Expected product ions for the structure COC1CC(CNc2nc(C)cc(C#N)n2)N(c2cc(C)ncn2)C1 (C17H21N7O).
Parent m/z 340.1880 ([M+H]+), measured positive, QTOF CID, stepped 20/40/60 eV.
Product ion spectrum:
+ [below 5%] | 80.049,97.065,107.061,109.064,133.073,146.072,150.067,166.098,172.085,308.162
++ [5-30%] | 93.045,122.072,147.076,173.083,199.099
+++ [above 30% of base peak] | 134.072,174.103,206.130,340.189
Collision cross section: 180.9
